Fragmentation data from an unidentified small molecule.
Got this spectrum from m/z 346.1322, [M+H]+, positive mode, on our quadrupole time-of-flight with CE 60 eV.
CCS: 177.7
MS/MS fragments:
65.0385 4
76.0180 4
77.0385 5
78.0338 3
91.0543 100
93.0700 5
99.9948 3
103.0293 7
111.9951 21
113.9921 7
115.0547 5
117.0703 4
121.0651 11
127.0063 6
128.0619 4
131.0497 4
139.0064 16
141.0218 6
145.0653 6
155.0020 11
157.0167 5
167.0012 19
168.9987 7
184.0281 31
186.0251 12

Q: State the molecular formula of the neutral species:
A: C18H20ClN3O2
Q: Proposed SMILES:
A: c1(N2CCCC2Cc2ccccc2OC)ncc(C(N)=O)cc1Cl
